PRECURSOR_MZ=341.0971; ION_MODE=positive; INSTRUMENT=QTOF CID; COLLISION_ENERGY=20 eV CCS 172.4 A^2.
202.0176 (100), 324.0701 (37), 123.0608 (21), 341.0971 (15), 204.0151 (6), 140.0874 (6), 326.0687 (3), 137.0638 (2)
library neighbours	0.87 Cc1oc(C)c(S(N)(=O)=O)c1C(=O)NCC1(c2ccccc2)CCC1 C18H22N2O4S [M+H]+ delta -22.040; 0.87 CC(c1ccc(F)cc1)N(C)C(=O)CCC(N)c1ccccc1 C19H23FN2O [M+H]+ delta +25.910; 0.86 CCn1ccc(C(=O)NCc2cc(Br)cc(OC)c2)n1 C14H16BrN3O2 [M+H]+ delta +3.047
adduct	[M+H]+
formula	C15H17FN2O4S
fragments	324.0701 C15H15FNO4S+; 202.0176 C7H8NO4S+; 140.0874 C8H11FN+; 123.0608 C8H8F+
rdbe	8
name	N-[2-(4-fluorophenyl)ethyl]-2,5-dimethyl-4-sulfamoylfuran-3-carboxamide
smiles	Cc1oc(C)c(S(N)(=O)=O)c1C(=O)NCCc1ccc(F)cc1
